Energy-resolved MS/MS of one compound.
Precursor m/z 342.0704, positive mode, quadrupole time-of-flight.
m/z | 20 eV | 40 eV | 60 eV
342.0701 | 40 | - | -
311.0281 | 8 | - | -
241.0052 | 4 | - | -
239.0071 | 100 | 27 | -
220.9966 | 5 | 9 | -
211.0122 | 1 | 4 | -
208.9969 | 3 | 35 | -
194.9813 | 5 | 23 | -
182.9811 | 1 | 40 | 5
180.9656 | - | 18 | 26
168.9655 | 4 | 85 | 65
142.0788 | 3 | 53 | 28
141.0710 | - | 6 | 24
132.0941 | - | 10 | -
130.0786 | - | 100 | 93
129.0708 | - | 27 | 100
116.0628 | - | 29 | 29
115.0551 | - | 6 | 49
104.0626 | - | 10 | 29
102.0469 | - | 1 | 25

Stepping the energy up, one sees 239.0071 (C11H12BrO+) lose its lead to 129.0708 (C10H9+).
What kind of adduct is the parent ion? [M+H]+
What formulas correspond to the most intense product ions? 239.0071 C11H12BrO+, 208.9969 C10H10Br+, 194.9813 C9H8Br+, 182.9811 C8H8Br+, 180.9656 C8H6Br+, 168.9655 C7H6Br+, 142.0788 C11H10+, 141.0710 C11H9+
Which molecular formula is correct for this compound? C15H20BrNO3
Identified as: 4-(3-bromophenyl)-N-(2-hydroxyethyl)-N-methyloxane-4-carboxamide
Tentative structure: C1CC(C(=O)N(C)CCO)(c2cccc(Br)c2)CCO1
